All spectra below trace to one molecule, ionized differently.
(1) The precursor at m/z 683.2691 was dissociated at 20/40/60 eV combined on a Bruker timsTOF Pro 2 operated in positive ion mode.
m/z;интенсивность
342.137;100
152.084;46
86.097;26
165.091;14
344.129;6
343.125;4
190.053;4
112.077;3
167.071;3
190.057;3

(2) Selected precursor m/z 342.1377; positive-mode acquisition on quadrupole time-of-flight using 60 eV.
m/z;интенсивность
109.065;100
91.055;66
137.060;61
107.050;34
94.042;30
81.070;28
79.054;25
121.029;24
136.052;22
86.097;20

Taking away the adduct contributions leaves 341.1309 from 683.2691 as [2M+H]+; 341.1304 from 342.1377 as [M+H]+.
Question: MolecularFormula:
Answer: C16H23NO5S
Question: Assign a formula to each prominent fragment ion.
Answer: from the [2M+H]+ precursor, 342.137 C16H24NO5S+; 190.053 C7H12NO3S+; 152.084 C9H12O2+; 112.077 C6H10NO+; 86.097 C5H12N+
Question: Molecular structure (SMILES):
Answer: CCN(C(=O)CS(=O)(=O)c1cc(OC)c(OC)cc1C)C1CC1
